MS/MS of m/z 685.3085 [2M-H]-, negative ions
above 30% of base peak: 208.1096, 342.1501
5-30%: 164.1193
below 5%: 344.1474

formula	C15H25N3O4S
smiles	Cc1nc(C2CCCN(S(=O)(=O)CCC(C)C)C2)[nH]c1C(=O)O
instrument	Bruker timsTOF Pro 2
collision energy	20/40/60 eV combined
ccs	255.7
